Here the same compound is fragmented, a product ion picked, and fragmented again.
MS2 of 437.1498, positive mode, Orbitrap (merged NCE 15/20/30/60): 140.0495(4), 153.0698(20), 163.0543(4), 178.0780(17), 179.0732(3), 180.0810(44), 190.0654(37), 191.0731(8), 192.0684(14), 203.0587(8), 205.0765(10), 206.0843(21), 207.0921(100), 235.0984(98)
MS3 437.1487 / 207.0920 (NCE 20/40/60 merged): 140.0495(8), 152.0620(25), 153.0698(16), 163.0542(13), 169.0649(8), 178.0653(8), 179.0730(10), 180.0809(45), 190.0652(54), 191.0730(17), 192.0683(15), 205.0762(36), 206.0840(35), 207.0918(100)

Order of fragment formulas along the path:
C22H22ClN6O2+, minus C8H11ClN4O2 gives C14H11N2+
{"adduct": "[M+H]+", "formula": "C22H21ClN6O2", "name": "Losartan carboxylic acid", "smiles": "CCCCc1nc(Cl)c(C(=O)O)n1Cc1ccc(-c2ccccc2-c2nn[nH]n2)cc1"}
